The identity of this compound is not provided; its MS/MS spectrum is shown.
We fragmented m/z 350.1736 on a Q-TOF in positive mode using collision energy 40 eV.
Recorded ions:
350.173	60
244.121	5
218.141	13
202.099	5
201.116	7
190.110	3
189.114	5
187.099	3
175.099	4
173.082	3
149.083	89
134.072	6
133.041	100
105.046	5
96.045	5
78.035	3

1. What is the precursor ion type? [M+H]+
2. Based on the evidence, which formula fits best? C18H19N7O
3. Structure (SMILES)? c1(NC2CCN(C(=O)c3cc(C#N)cn3C)C2)ccc2nc(C)cn2n1
